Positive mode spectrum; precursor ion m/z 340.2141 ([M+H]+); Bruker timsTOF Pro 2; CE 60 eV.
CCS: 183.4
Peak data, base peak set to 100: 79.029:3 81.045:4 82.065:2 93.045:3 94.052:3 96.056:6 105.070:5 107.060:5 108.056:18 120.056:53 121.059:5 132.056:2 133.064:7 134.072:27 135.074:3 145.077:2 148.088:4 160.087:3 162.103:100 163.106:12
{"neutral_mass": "339.2059", "precursor_ion": "C19H26N5O+", "fragments": "162.103 C9H12N3+, 134.072 C7H8N3+, 133.064 C9H9O+, 120.056 C6H6N3+, 108.056 C5H6N3+", "formula": "C19H25N5O", "rdbe": "10", "groups": "amide; secondary amine; aniline nitrogen; benzene ring; pyrrolidine", "smiles": "CC(NC(=O)CNCC1CCCN1c1cccnn1)c1ccccc1"}
